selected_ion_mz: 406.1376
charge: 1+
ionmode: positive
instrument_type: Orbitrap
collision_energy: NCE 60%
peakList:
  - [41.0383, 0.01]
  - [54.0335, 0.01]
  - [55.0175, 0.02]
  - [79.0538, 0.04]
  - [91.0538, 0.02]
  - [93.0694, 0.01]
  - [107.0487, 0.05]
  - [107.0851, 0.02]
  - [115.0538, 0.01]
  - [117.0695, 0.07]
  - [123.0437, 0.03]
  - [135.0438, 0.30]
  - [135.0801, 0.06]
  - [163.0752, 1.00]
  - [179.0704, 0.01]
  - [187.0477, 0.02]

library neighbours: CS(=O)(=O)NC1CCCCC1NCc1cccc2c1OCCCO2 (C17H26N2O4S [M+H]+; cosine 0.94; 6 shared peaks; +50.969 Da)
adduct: [M+H]+
candidate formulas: C20H18F3N3O3 (+0.7 ppm), C13H24ClF3N5O2P (-1.2 ppm), C11H25Cl2N7O5 (+2.2 ppm), C19H23ClF3NO3 (-3.8 ppm); 75 CHNOPSFCl formulas within 5 ppm
formula: C20H18F3N3O3
diagnostic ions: 107.0487 = hydroxybenzyl
rdbe: 12
smiles: c1ccc2nc(C(F)(F)F)n(CC(=O)NCc3ccc4c(c3)OCCCO4)c2c1
name: N-[(3,4-DIHYDRO-2H-1,5-BENZODIOXEPIN-7-YL)METHYL]-2-[2-(TRIFLUOROMETHYL)-1H-1,3-BENZODIAZOL-1-YL]ACETAMIDE
